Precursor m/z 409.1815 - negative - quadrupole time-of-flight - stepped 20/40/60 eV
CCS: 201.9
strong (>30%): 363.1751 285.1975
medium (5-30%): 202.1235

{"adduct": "[M+HCOO]-", "formula": "C19H28N2O3S", "fragments": "363.1751 C19H27N2O3S-, 285.1975 C18H25N2O-, 202.1235 C13H16NO-"}
